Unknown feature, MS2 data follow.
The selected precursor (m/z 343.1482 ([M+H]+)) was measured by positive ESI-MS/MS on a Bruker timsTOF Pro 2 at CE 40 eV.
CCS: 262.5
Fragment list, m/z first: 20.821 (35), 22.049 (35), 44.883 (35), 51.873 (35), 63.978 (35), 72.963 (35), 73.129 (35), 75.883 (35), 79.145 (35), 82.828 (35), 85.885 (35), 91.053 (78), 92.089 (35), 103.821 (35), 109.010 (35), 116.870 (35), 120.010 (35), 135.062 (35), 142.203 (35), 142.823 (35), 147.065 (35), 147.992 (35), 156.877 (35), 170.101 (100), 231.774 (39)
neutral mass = 342.1402
precursor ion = C19H23N2O2S+
fragments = 91.053 C7H7+
diagnostic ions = 91.053 = benzyl/tropylium
formula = C19H22N2O2S
rdbe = 10
groups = amide; benzene ring; pyridine
smiles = Cc1ccc(CN(C(=O)CS(=O)c2ccc(C)cn2)C2CC2)cc1
name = N-cyclopropyl-N-[(4-methylphenyl)methyl]-2-[(5-methylpyridin-2-yl)sulfinyl]acetamide
